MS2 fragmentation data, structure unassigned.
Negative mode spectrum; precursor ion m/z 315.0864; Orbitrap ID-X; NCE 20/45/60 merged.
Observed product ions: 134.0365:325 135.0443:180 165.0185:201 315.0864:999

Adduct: [M-H]-
Neutral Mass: 316.0947
Formula: C17H16O6
Rdbe: 10
Groups: ketone; phenol; methoxy; benzene ring
Smiles: COc1cc(O)c2c(c1)OC(c1ccc(OC)c(O)c1)CC2=O
Name: Persicogenin
